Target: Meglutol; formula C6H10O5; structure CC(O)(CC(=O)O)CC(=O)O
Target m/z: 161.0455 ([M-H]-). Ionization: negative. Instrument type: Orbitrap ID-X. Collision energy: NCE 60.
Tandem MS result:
57.0342:100[C3H5O-] 41.0030:18[C2HO-] 59.0135:15[C2H3O2-]
